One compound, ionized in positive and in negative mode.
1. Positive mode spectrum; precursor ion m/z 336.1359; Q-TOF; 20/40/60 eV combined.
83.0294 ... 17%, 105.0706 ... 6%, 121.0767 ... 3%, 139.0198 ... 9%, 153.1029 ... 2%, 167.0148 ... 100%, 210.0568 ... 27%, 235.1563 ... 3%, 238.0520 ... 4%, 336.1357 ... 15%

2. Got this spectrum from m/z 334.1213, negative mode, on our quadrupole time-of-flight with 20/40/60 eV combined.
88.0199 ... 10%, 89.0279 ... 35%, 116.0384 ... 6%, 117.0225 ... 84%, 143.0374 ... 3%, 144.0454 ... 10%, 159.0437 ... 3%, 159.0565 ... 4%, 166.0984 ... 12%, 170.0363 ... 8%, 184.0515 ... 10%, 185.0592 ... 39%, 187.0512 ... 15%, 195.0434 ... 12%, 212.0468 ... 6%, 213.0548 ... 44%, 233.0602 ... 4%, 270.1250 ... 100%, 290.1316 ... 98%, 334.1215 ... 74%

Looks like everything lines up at 335.1286 from 336.1359 as [M+H]+; 335.1286 from 334.1213 as [M-H]- neutral.
Molecular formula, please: C16H18FN3O4. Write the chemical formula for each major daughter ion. from the [M-H]- precursor, 290.1316 C15H17FN3O2-, 270.1250 C15H16N3O2-, 166.0984 C8H12N3O-, 144.0454 C9H6NO-, 117.0225 C7H3NO-. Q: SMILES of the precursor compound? CC(NC(=O)c1ccc(C(=O)O)cc1F)c1nc(C(C)(C)C)no1.
